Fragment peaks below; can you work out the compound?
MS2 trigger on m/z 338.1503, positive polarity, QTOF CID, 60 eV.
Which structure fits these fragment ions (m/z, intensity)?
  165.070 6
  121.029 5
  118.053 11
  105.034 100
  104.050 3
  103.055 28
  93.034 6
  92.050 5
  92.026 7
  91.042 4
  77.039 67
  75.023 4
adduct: [M+H]+
formula: C19H19N3O3
smiles: CCN(C)C(=O)c1cccc(OCc2nnc(-c3ccccc3)o2)c1
name: N-ethyl-N-methyl-3-[(5-phenyl-1,3,4-oxadiazol-2-yl)methoxy]benzamide
